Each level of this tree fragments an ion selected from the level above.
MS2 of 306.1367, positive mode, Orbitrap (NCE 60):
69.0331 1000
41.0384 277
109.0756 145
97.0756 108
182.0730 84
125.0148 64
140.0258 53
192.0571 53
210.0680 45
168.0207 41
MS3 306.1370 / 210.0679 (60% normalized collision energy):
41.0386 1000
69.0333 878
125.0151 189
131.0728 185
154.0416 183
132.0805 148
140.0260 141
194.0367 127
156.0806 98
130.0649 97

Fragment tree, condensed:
C16H21ClN3O+, minus C5H8N2 gives C11H13ClNO+
Which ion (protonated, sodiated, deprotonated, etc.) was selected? [M+H]+
Formula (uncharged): C16H20ClN3O
Give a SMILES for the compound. Cc1cc(C)n(CC(C)C(=O)Nc2cc(Cl)ccc2C)n1
